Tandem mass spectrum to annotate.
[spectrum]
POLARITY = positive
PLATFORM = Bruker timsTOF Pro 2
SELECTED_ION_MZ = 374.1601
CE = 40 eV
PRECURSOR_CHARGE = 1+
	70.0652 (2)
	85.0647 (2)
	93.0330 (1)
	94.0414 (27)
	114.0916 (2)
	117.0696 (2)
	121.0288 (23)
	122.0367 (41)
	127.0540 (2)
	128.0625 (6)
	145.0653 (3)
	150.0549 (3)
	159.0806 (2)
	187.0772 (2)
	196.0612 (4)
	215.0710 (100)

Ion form [M+H]+; neutral M computed as 374.1601 - 1.0073 = 373.1528.
Within 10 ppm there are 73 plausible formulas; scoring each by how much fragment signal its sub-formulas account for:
C11H25FN5O6P +0.5 ppm, 86%
C20H23NO6 +0.8 ppm, 95%
C10H21F2N7O6 +1.8 ppm, 86%
C12H26F2N5O2PS +4.1 ppm, 88%
Taking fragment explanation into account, C20H23NO6 ranks highest (+0.8 ppm; RDBE 10).
Major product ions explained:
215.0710 C13H11O3+, loss of C7H13NO3
128.0625 C10H8+, loss of C10H16NO6
122.0367 C7H6O2+, loss of C13H18NO4
121.0288 C7H5O2+, loss of C13H19NO4
94.0414 C6H6O+, loss of C14H18NO5
So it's Cc1oc(C(=O)N(CC(=O)O)C2CCOCC2)cc1COc1ccccc1, which fits C20H23NO6.
